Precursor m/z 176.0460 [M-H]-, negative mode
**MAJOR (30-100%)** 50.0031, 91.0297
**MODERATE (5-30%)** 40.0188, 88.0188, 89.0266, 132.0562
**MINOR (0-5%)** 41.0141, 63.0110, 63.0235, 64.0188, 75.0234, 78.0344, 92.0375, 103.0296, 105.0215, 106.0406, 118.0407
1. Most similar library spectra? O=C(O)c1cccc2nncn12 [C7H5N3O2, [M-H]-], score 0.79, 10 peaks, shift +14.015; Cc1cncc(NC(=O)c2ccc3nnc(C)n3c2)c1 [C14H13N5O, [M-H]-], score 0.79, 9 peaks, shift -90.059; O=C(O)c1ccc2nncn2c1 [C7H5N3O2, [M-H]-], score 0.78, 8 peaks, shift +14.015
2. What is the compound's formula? C8H7N3O2
3. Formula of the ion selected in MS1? C8H6N3O2-
4. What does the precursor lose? CO2 (carbon dioxide) to 132.0562
5. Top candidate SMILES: Cc1nnc2ccc(C(=O)O)cn12
6. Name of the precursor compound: 3-methyl-[1,2,4]triazolo[4,3-a]pyridine-6-carboxylic acid
7. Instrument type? Orbitrap ID-X
8. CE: NCE 60
